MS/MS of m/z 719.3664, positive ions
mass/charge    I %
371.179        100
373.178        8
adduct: [2M+Na]+
formula: C16H29FN2O3S
instrument: Bruker timsTOF Pro 2
collision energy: 40 eV
ccs: 259.8
